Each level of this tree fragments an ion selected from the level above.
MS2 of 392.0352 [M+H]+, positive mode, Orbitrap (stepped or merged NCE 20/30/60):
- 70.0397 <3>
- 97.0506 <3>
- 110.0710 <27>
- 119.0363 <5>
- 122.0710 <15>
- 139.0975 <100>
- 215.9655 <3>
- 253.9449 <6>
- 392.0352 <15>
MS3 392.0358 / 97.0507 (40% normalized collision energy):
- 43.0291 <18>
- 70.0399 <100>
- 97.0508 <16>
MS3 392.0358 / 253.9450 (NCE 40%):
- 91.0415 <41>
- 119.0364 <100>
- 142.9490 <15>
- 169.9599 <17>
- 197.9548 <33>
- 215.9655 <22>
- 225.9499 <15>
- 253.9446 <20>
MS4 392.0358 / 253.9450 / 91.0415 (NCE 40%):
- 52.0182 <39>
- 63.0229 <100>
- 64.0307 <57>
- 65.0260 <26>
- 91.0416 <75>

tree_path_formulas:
C15H15BrN5O3+, minus C12H10BrNO3 gives C3H5N4+
C15H15BrN5O3+, minus C6H10N4 gives C9H5BrNO3+
FORMULA	C15H14BrN5O3
SMILES	O=C1COc2cc(Br)cc(C(=O)NCc3nncn3C3CC3)c2N1
